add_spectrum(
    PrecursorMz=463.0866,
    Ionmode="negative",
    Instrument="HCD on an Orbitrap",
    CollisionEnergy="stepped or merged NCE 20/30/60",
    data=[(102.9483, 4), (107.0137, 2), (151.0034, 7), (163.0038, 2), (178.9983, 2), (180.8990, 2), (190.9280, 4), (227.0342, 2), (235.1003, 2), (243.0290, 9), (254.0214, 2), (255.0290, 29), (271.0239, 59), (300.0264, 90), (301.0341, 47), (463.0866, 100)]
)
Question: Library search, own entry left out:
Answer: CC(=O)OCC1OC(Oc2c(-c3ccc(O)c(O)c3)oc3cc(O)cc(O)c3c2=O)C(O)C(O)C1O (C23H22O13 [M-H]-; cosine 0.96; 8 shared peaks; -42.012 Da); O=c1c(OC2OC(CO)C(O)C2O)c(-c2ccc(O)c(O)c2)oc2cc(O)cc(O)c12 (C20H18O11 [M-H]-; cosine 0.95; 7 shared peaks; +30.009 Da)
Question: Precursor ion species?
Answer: [M-H]-
Question: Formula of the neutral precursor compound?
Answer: C21H20O12
Question: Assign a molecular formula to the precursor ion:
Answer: C21H19O12-
Question: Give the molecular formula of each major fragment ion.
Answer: 301.0341 C15H9O7-; 300.0264 C15H8O7-; 271.0239 C14H7O6-; 255.0290 C14H7O5-; 151.0034 C7H3O4-
Question: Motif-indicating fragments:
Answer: 151.0034 = flavonoid A-ring RDA ion (1,3A-)
Question: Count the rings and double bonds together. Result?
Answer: 12
Question: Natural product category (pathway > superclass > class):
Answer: Shikimates and Phenylpropanoids > Flavonoids
Question: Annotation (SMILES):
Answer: C1(O)C(CO)OC(Oc2c(-c3ccc(O)c(O)c3)oc3cc(O)cc(O)c3c2=O)C(O)C1O
